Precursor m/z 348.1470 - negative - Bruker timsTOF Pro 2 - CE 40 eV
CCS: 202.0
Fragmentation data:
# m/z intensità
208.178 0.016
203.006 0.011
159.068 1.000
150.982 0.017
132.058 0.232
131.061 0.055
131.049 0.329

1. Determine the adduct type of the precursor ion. [M-H]-
2. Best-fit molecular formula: C19H19N5O2
3. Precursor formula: C19H18N5O2-
4. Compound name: 2-[(3-methylphenyl)formamido]-N-[4-(4H-1,2,4-triazol-3-yl)phenyl]propanamide
5. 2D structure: Cc1cccc(C(=O)NC(C)C(=O)Nc2ccc(-c3nnc[nH]3)cc2)c1
